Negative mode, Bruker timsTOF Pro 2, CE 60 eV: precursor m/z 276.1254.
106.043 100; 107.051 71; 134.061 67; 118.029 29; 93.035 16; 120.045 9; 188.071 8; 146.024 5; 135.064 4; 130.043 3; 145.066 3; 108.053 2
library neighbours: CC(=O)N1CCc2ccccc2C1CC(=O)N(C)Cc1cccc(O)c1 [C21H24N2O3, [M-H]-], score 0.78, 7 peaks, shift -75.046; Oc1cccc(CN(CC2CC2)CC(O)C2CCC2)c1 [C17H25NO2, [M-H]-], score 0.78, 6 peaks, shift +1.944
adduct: [M-H]-
formula: C15H19NO4
fragments: 134.061 C8H8NO-, 118.029 C7H4NO-, 107.051 C7H7O-, 106.043 C7H6O-, 93.035 C6H5O-
smiles: CCOc1ccccc1CN(C)C(=O)C1(C(=O)O)CC1
